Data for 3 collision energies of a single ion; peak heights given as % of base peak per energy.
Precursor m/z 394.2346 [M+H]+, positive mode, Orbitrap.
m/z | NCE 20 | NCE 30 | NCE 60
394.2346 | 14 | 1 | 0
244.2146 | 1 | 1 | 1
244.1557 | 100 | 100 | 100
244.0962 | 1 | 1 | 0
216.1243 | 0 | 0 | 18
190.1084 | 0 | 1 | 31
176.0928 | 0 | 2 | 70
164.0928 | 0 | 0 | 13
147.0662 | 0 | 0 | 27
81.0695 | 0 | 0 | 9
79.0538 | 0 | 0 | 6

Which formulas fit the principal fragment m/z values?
244.1557 C13H18N5+; 216.1243 C11H14N5+; 190.1084 C9H12N5+; 176.0928 C8H10N5+; 164.0928 C7H10N5+; 147.0662 C7H7N4+
Empirical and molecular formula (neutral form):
C21H27N7O
Best-matching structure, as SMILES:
n1cnc(C2CCC2)cc1OCC1CCN(c2nc(C)nc3c2cnn3C)CC1
